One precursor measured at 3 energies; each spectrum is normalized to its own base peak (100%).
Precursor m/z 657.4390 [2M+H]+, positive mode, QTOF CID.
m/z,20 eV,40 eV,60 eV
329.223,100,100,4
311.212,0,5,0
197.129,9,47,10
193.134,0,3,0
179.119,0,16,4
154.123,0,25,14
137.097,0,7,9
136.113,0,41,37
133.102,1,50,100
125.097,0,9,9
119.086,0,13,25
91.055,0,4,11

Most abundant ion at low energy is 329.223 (C20H29N2O2+); at high energy it is 133.102 (C10H13+).
{"fragments": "329.223 C20H29N2O2+; 197.129 C10H17N2O2+; 179.119 C10H15N2O+; 154.123 C9H16NO+; 136.113 C9H14N+; 133.102 C10H13+; 119.086 C9H11+; 91.055 C7H7+", "formula": "C20H28N2O2", "smiles": "Cc1cccc(C(C)NC(=O)NCC23CC2COC32CCC2)c1C"}
